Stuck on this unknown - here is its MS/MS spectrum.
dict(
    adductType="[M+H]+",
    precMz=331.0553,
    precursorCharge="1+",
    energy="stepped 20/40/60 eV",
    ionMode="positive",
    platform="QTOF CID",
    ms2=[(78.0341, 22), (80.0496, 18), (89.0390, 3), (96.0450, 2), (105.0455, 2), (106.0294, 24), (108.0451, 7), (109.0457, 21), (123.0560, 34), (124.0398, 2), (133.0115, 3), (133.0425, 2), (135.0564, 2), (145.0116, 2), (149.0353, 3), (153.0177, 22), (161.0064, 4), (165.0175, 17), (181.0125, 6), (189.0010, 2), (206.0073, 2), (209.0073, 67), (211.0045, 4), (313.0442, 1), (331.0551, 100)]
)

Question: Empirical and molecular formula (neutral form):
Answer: C16H11FN2O3S
Question: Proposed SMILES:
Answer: O=C(NCc1c(C(=O)O)sc2cccc(F)c12)c1cccnc1
